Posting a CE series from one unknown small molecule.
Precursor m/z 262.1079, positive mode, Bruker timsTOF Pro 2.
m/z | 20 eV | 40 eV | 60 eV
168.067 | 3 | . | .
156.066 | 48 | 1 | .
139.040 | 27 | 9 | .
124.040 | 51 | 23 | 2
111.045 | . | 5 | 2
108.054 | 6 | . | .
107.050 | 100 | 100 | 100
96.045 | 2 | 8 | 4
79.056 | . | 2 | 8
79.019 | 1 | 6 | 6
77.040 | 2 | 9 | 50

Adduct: [M+H]+
Fragments: 156.066 C7H10NO3+; 139.040 C7H7O3+; 124.040 C6H6NO2+; 107.050 C7H7O+; 77.040 C6H5+
Formula: C14H15NO4
Smiles: c1cc(C(=O)NCc2ccc(O)cc2)oc1COC
